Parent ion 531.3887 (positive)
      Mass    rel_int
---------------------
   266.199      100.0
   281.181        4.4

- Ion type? [2M+H]+
- MONOISOTOPIC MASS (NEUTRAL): 265.1903
- Chemical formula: C13H23N5O
- Total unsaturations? 5
- Instrument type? Bruker timsTOF Pro 2
- CE: 20 eV
- CCS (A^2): 222.3
